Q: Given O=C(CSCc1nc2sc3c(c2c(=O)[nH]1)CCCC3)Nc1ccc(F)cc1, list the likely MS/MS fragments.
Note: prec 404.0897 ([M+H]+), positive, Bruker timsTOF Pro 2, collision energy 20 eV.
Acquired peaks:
	124.056 8 = C7H7FN+
	179.064 3 = C9H11N2S+
	198.039 97 = C9H9FNOS+
	200.036 6
	219.059 2
	226.034 100
	228.032 8
	251.031 6 = C11H11N2OS2+
	265.047 81 = C12H13N2OS2+
	267.044 11
	293.042 30 = C13H13N2O2S2+
	295.038 3
	386.079 3 = C19H17FN3OS2+
	387.067 6 = C19H16FN2O2S2+
	404.089 47 = C19H19FN3O2S2+
